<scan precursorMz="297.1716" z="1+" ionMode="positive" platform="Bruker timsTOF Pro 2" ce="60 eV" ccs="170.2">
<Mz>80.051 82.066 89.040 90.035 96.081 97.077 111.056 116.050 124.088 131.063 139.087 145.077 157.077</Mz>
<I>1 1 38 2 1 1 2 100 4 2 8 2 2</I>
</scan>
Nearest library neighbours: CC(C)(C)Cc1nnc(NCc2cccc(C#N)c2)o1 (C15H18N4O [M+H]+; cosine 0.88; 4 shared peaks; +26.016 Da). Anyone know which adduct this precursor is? [M+H]+. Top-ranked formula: C17H20N4O. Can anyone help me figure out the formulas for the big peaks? 139.087 C7H11N2O+; 116.050 C8H6N+; 89.040 C7H5+. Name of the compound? 2-{[(2S,3S)-2-methyl-3-(5-methyl-1,3,4-oxadiazol-2-yl)piperidin-1-yl]methyl}benzonitrile. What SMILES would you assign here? Cc1nnc(C2CCCN(Cc3ccccc3C#N)C2C)o1.
